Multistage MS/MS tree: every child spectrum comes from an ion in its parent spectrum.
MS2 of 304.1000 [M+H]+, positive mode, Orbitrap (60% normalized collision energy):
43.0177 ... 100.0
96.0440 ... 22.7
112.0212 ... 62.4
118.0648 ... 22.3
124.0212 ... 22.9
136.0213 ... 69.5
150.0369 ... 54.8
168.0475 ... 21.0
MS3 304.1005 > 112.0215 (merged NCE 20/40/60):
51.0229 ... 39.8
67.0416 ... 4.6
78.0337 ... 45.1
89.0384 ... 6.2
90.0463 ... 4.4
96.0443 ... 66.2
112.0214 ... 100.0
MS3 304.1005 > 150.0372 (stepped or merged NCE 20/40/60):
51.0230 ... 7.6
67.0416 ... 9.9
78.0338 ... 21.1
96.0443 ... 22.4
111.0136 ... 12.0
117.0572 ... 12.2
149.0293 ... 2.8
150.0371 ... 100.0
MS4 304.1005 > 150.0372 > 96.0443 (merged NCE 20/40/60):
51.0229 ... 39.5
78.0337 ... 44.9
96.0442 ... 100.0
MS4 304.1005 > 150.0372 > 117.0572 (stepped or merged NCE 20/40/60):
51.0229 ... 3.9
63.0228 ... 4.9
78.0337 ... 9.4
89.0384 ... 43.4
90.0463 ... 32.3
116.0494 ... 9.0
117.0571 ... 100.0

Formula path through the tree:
C16H18NO3S+ -(C11H12O3)-> C5H6NS+
C16H18NO3S+ -(C8H10O3)-> C8H8NS+ -(HS)-> C8H7N+
{"formula": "C16H17NO3S", "smiles": "CC(=O)c1ccc(OCC(O)CSc2ccccn2)cc1"}
